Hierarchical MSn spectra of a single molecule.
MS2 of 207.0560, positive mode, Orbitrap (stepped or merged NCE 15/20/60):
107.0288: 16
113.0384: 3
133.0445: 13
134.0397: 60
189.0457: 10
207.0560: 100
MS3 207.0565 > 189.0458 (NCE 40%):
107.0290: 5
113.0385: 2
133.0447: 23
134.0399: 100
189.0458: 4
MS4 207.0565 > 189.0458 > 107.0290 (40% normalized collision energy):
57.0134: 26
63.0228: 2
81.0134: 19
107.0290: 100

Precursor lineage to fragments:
C10H8FN2O2+ -(H2O)-> C10H6FN2O+
Q: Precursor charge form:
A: [M+H]+
Q: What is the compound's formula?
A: C10H7FN2O2
Q: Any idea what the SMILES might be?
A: O=C(O)c1cc(-c2ccccc2F)n[nH]1
